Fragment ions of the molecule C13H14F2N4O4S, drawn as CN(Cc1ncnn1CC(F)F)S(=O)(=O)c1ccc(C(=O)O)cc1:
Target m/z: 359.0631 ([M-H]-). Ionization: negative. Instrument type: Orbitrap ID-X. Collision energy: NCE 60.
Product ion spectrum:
dominant: [63.9622 / 141.0018 / 170.0284]
intermediate: [82.9607 / 93.0345 / 106.0663]
minor: [64.9701 / 139.9942]
